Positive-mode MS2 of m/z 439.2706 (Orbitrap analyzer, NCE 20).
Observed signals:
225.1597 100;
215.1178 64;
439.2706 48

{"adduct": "[M+H]+", "formula": "C25H34N4O3", "fragments": "225.1597 C12H21N2O2+, 215.1178 C13H15N2O+", "rdbe": "11", "smiles": "CCCCN1CCN(C(=O)C2CC(=O)N(c3ccc4c(c3)CCN4C(=O)C3CC3)C2)CC1", "name": "4-(4-BUTYLPIPERAZINE-1-CARBONYL)-1-(1-CYCLOPROPANECARBONYL-2,3-DIHYDRO-1H-INDOL-5-YL)PYRROLIDIN-2-ONE"}
